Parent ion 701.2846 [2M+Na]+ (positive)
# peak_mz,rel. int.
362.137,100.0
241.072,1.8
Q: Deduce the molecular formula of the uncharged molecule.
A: C20H21NO4
Q: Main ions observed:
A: 362.137 C20H21NNaO4+
Q: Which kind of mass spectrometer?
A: Bruker timsTOF Pro 2
Q: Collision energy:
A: 40 eV
Q: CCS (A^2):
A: 264.3
